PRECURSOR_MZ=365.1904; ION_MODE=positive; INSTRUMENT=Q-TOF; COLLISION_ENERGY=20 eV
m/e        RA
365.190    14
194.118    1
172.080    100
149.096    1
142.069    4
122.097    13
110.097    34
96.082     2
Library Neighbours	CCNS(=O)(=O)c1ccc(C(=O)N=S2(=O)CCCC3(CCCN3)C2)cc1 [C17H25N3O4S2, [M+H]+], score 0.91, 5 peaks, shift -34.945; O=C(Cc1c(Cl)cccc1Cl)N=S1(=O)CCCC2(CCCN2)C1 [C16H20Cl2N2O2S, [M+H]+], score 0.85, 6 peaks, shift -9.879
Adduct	[M+H]+
Candidate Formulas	C19H28N2O3S (+2.9 ppm), C18H30ClFO4 (+4.0 ppm), C16H24N6O4 (-7.6 ppm); 55 CHNOPSFCl formulas within 10 ppm
Formula	C19H28N2O3S
Groups	methoxy; secondary amine; benzene ring; pyrrolidine
Smiles	COc1cccc(C(C)(C)C(=O)N=S2(=O)CCCC3(CCCN3)C2)c1
Name	2-(3-methoxyphenyl)-2-methyl-N-{7-oxo-7lambda6-thia-1-azaspiro[4.5]decan-7-ylidene}propanamide
